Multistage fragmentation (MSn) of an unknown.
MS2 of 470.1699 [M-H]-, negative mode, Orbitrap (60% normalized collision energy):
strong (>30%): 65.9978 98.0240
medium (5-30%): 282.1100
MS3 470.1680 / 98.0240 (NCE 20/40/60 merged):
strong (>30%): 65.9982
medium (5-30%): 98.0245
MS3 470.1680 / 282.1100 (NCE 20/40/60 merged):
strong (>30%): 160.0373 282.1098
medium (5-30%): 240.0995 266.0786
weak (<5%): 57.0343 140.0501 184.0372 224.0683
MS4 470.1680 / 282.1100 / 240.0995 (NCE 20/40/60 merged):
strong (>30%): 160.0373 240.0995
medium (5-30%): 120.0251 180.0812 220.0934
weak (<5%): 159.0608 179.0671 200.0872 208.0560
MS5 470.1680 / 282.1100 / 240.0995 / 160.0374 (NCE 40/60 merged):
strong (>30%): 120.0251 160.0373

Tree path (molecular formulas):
C25H23F3N3O3-, minus C21H19F3N2O gives C4H4NO2-
Elemental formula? C25H24F3N3O3. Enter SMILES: COC(=O)C1=C(N)N(c2cccc(C(F)(F)F)c2)C2=C(C(=O)CC(C)(C)C2)C1c1cccnc1.
